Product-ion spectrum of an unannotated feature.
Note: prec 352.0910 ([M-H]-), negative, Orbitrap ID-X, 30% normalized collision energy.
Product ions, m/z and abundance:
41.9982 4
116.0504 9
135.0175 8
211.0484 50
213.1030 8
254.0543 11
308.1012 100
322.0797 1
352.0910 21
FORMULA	C16H14F3N3O3
SMILES	O=C(O)C1CCN(C(=O)c2cccc(-n3ccc(C(F)(F)F)n3)c2)C1
